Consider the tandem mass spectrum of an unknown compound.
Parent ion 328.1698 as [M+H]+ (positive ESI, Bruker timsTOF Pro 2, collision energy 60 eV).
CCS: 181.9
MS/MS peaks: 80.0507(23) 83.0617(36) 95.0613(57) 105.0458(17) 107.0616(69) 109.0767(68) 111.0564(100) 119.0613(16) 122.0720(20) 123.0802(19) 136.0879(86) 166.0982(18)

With [M+H]+ as the ion type, we get M = 328.1698 - 1.0073 = 327.1625.
Against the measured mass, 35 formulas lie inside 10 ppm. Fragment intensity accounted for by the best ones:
C10H20F3N7O2 -1.6 ppm, 100%
C13H19F2N7O +1.9 ppm, 100%
C15H25N3O3S +2.6 ppm, 100%
C13H22FN7S -4.9 ppm, 100%
C12H21N7O4 -9.1 ppm, 100%
Fragment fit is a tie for C15H25N3O3S and C12H21N7O4. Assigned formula C15H25N3O3S (+2.6 ppm, RDBE 5).
Diagnostic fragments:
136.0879 C7H10N3+, loss of C8H16O3S
111.0564 C5H7N2O+, loss of C10H19NO2S
109.0767 C6H9N2+, loss of C9H17NO3S
107.0616 C6H7N2+, loss of C9H19NO3S
95.0613 C5H7N2+, loss of C10H19NO3S
Fragmentation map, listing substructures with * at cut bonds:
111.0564 *OC(*)c1cnn(C)c1
109.0767 *CC(*)c1cnn(C)c1
107.0616 *CC(*)c1cnn(C)c1
95.0613 *C(*)c1cnn(C)c1
In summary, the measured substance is Cn1cc(C2CN(S(=O)(=O)CC3CCCCC3)CCO2)cn1, of composition C15H25N3O3S.
